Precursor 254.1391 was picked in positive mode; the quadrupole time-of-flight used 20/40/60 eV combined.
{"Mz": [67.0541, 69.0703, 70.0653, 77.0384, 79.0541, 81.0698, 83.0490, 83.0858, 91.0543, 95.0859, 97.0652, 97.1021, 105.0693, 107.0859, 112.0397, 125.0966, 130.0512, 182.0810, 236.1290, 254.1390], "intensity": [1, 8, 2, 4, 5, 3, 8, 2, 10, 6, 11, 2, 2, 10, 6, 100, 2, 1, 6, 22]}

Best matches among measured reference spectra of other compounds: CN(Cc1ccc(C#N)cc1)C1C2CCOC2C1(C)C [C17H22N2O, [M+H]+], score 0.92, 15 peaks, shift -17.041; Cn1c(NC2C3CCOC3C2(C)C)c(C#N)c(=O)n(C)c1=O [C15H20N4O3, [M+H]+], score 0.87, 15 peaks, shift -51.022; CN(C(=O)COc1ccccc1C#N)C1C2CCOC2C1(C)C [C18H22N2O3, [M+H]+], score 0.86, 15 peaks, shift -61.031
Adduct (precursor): [M+H]+
What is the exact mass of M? 253.1314
What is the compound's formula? C13H19NO4
What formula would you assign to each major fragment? 125.0966 C8H13O+; 107.0859 C8H11+; 97.0652 C6H9O+; 91.0543 C7H7+; 83.0490 C5H7O+
Which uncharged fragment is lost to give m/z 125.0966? C5H7NO3
What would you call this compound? rac-(1R,2R)-2-({7,7-dimethyl-2-oxabicyclo[3.2.0]heptan-6-yl}carbamoyl)cyclopropane-1-carboxylic acid
SMILES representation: CC1(C)C(NC(=O)C2CC2C(=O)O)C2CCOC21
